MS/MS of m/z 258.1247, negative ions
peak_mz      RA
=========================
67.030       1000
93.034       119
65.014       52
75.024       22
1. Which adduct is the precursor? [M-H]-
2. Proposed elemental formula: C14H17N3O2
3. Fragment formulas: 93.034 C6H5O-, 67.030 C3H3N2-, 65.014 C3HN2-
4. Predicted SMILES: O=C(CCn1cccn1)NCCc1ccc(O)cc1
5. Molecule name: N-[2-(4-hydroxyphenyl)ethyl]-3-(1H-pyrazol-1-yl)propanamide
6. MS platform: Bruker timsTOF Pro 2
7. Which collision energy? 60 eV
8. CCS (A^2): 159.4
